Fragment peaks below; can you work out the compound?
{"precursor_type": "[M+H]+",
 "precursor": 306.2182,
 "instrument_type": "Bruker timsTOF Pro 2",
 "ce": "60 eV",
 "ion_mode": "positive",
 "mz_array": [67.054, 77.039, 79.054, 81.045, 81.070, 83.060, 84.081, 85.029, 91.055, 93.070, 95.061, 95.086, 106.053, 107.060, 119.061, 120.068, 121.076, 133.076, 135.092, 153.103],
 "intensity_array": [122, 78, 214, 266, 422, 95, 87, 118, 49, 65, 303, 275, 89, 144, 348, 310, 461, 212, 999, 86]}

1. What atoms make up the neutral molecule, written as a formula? C17H27N3O2
2. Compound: N-({5H,6H,7H,8H-imidazo[1,2-a]pyridin-6-yl}methyl)-N-methyl-3-(5-methyloxolan-2-yl)propanamide
3. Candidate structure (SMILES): CC1CCC(CCC(=O)N(C)CC2CCc3nccn3C2)O1
